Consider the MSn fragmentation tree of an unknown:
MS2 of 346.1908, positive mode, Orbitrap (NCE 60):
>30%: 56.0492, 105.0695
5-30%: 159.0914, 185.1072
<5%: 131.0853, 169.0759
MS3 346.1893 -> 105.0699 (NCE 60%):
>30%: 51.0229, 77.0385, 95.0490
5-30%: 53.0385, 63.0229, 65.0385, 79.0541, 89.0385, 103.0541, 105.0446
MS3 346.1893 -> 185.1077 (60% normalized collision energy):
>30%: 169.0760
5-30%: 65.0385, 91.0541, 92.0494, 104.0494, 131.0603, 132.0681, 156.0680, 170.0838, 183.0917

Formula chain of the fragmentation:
C22H24N3O+ -(C14H15N3O)-> C8H9+
C22H24N3O+ -(C10H11NO)-> C12H13N2+
adduct	[M+H]+
formula	C22H23N3O
smiles	Cc1cccc(CC(=O)N2CC(n3c(C4CC4)nc4ccccc43)C2)c1
